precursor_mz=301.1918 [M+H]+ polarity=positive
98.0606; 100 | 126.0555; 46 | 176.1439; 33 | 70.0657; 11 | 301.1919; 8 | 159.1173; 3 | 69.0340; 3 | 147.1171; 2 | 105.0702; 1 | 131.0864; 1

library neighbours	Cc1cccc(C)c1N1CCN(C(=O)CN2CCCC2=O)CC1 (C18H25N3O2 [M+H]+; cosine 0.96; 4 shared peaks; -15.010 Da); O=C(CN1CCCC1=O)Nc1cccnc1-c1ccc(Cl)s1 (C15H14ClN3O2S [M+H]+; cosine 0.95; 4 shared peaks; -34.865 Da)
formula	C18H24N2O2
smiles	CC(C)c1cccc2c1CCN(C(=O)CN1CCCC1=O)C2
instrument	Bruker timsTOF Pro 2
collision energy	stepped 20/40/60 eV
ccs	178.7
